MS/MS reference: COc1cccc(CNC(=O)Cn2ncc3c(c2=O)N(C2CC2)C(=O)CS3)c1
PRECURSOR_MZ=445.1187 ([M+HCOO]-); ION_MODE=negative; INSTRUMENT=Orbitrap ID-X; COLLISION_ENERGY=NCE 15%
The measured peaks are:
44.998  100; 236.050  9 = C10H10N3O2S-; 399.113  35 = C19H19N4O4S-
